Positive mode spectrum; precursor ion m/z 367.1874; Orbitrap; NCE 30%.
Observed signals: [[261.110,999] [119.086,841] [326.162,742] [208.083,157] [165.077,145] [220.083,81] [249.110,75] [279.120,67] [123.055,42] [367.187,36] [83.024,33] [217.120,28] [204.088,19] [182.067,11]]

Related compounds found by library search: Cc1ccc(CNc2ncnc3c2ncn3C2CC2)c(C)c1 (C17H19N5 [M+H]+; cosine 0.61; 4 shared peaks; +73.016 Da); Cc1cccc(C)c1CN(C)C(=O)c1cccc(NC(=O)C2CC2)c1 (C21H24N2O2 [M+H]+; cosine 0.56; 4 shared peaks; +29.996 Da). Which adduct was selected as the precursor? [M]+. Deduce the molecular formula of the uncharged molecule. C19H23N6O2+. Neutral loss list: C2H3N (acetonitrile) to 326.162. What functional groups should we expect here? imide; urea; guanidine; benzene ring. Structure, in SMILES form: CC1=NNC2=[N+](C1C)C1C(=O)N(Cc3cc(C)ccc3C)C(=O)N(C)C1=N2.
